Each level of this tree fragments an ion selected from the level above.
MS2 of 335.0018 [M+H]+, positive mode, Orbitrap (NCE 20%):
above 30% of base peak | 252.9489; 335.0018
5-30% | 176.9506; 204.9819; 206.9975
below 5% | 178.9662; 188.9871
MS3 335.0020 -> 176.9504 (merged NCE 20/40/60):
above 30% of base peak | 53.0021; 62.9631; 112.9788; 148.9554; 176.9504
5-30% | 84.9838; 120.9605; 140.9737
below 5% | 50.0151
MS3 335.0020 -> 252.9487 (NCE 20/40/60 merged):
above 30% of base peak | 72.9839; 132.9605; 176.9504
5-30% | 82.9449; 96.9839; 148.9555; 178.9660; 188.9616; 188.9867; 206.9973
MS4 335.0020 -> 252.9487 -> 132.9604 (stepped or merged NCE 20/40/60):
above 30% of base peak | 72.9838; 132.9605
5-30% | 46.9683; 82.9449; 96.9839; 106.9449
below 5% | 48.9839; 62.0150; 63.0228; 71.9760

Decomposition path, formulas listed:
C12H13Cl2N2O3S+ -(C4H6N2)-> C8H7Cl2O3S+ -(C3H4O3S)-> C5H3Cl2+
Elemental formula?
C12H12Cl2N2O3S
Inferred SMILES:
CCOc1cc(Cl)c(S(=O)(=O)n2ccnc2C)cc1Cl
